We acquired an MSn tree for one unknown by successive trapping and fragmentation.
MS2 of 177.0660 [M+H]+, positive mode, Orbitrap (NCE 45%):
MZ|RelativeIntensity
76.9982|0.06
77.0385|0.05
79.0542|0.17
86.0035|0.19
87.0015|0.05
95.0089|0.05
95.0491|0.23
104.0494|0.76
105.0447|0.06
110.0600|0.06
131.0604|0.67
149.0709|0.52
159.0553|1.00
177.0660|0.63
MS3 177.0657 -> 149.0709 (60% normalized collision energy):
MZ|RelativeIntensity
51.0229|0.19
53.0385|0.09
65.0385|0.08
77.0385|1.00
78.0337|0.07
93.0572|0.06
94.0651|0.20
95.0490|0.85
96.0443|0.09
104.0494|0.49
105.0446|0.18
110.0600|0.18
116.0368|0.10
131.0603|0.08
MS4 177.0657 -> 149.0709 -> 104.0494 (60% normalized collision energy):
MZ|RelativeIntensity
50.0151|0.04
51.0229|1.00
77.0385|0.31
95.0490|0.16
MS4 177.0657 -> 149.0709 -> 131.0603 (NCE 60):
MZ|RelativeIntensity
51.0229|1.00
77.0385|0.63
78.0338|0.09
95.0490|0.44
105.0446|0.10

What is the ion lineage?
C9H9N2O2+ -(CO)-> C8H9N2O+ -(CH3NO)-> C7H6N+
C9H9N2O2+ -(CO)-> C8H9N2O+ -(H2O)-> C8H7N2+
- Top-ranked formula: C9H8N2O2
- Connectivity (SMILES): Cc1ccn2cnc(C(=O)O)c2c1
